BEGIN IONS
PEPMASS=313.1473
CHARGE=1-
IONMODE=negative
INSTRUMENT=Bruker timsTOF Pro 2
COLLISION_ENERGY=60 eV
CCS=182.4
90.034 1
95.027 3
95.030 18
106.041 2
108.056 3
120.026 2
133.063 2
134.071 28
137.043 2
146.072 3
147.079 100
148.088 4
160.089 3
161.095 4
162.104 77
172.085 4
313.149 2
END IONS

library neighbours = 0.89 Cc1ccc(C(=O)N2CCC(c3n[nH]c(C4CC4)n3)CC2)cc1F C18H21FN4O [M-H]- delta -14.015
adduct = [M-H]-
formula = C17H19FN4O
fragments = 162.104 C9H12N3-; 160.089 C9H10N3-; 148.088 C8H10N3-; 146.072 C8H8N3-; 134.071 C7H8N3-; 95.030 C6H4F-
smiles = O=C(c1cccc(F)c1)N1CCC(c2n[nH]c(C3CC3)n2)CC1
name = 4-(5-cyclopropyl-1H-1,2,4-triazol-3-yl)-1-(3-fluorobenzoyl)piperidine
